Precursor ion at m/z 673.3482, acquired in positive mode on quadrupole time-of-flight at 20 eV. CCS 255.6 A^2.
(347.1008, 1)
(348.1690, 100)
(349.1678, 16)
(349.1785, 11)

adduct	[2M+Na]+
formula	C19H23N3O2
fragments	348.1690 C19H23N3NaO2+
